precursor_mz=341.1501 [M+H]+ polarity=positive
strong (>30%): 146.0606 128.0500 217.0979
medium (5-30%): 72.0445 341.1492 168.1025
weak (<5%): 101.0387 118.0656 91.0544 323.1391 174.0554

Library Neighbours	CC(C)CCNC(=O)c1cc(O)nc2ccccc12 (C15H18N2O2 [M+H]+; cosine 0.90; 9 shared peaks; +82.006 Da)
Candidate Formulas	C10H22FN6O4P (+1.2 ppm), C19H20N2O4 (+1.5 ppm), C16H30ClFS2 (-9.8 ppm); 63 CHNOPSFCl formulas within 10 ppm
Formula	C19H20N2O4
Fragments	217.0979 C12H13N2O2+; 168.1025 C9H14NO2+; 146.0606 C9H8NO+; 128.0500 C9H6N+; 72.0445 C3H6NO+
Smiles	COc1ccc(OCCNC(=O)C2CC(=O)Nc3ccccc32)cc1
Name	N-[2-(4-methoxyphenoxy)ethyl]-2-oxo-1,2,3,4-tetrahydroquinoline-4-carboxamide
Instrument	Bruker timsTOF Pro 2
Collision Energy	stepped 20/40/60 eV
Ccs	179.0
